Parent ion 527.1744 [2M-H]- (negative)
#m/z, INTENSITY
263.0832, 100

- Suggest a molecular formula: C13H13FN2O3
- Annotate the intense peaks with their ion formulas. 263.0832 C13H12FN2O3-
- MS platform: Bruker timsTOF Pro 2
- Energy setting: 20 eV
- Collision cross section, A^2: 202.1
